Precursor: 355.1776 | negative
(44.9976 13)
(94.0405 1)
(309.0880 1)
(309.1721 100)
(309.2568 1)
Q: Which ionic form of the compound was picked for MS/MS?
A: [M+HCOO]-
Q: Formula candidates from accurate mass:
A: C18H22N4O (+0.1 ppm), C10H24ClFN8 (-0.8 ppm), C18H30S2 (+1.6 ppm), C10H26N6O3S (+2.2 ppm), C17H26O5 (+4.4 ppm); 10 CHNOPSFCl formulas within 5 ppm
Q: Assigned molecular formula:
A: C18H22N4O
Q: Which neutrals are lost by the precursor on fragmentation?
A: CH2O2 (formic acid from the adduct) to 309.1721
Q: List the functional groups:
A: amide, benzene ring, pyrimidine
Q: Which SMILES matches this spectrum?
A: C1(Nc2ccncn2)CN(C(=O)c2ccc(C(C)(C)C)cc2)C1
Q: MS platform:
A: Orbitrap ID-X
Q: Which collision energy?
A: 15% (normalized)
